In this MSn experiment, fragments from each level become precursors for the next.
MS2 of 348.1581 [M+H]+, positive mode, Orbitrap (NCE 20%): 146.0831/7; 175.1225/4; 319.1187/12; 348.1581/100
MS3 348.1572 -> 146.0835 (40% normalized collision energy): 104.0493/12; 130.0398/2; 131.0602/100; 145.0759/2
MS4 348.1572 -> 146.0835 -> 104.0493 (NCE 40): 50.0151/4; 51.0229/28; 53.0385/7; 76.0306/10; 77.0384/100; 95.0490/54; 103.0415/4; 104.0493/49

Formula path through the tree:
C17H23ClN5O+ -(C8H13ClN3O)-> C9H10N2+ -(C2H4N)-> C7H6N+
Q: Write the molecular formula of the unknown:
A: C17H22ClN5O
Q: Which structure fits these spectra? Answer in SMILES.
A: CCN(CC)c1ccc(C=NNC(=O)c2c(Cl)c(C)nn2C)cc1
